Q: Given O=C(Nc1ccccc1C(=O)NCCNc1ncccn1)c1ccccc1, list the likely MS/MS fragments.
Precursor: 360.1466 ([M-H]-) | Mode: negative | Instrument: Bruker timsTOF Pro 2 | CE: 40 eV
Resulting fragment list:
strong (>30%): 221.072 [C14H9N2O-] 94.041 [C4H4N3-]
medium (5-30%): 196.077 [C13H10NO-] 194.061 [C13H8NO-] 198.067
weak (<5%): 77.040 [C6H5-] 118.029 [C7H4NO-] 168.082 [C12H10N-] 265.099 [C16H13N2O2-]
